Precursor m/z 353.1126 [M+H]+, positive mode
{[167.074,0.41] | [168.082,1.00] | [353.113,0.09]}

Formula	C20H17FN2OS
Smiles	O=C(CSc1ccc(F)cc1)NC(c1ccccc1)c1ccccn1
Instrument	Bruker timsTOF Pro 2
Collision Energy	stepped 20/40/60 eV
Ccs	178.1
